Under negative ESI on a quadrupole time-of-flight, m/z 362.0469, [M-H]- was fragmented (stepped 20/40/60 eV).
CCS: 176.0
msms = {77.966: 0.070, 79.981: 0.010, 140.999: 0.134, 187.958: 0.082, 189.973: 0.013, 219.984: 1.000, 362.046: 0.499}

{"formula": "C14H18ClNO6S", "fragments": "219.984 C7H7ClNO3S-, 187.958 C6H3ClNO2S-, 77.966 NO2S-", "groups": "carboxylic acid; methoxy; sulfonamide; benzene ring; aryl chloride", "smiles": "c1cc(S(=O)(=O)NCC2(C(=O)O)CCOCC2)c(OC)cc1Cl", "name": "4-[(4-chloro-2-methoxybenzenesulfonamido)methyl]oxane-4-carboxylic acid"}
